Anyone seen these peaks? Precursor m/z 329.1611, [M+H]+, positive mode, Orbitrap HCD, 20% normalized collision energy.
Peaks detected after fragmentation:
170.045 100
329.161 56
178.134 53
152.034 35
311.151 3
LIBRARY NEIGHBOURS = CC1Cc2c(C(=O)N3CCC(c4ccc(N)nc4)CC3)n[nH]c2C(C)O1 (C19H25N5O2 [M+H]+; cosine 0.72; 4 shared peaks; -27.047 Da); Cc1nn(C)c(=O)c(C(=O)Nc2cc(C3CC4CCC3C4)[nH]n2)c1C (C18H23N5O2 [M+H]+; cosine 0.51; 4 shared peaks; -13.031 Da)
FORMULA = C17H20N4O3
FRAGMENTS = 311.151 C17H19N4O2+, 178.134 C10H16N3+, 152.034 C7H6NO3+
SMILES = C1(c2cc(NC(=O)c3c(OC)cc[nH]c3=O)n[nH]2)CC2CCC1C2
NAME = N-(5-{bicyclo[2.2.1]heptan-2-yl}-1H-pyrazol-3-yl)-4-methoxy-2-oxo-1,2-dihydropyridine-3-carboxamide
